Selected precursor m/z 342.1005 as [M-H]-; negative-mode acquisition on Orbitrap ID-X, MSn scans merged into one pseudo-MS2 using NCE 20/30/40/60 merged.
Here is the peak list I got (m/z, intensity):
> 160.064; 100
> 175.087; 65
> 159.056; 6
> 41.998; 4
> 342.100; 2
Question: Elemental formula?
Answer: C18H18ClN3O2
Question: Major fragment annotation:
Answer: 175.087 C10H11N2O-, 159.056 C9H7N2O-, 41.998 CNO-
Question: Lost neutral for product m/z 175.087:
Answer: C8H6ClNO
Question: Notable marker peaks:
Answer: 41.998 = cyanate
Question: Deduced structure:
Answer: CN1C(=O)CCc2cc(NC(=O)NCc3ccc(Cl)cc3)ccc21
